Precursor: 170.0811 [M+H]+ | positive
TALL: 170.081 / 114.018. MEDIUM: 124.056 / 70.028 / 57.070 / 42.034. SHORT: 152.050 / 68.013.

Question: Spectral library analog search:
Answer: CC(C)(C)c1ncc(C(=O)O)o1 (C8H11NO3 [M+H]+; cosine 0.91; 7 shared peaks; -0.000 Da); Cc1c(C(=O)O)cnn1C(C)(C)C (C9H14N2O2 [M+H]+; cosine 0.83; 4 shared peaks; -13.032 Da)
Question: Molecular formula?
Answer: C8H11NO3
Question: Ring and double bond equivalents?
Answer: 4
Question: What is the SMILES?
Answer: CC(C)(C)c1ocnc1C(=O)O
Question: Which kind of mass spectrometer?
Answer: Orbitrap ID-X, MSn scans merged into one pseudo-MS2
Question: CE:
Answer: stepped or merged NCE 20/40/45/60
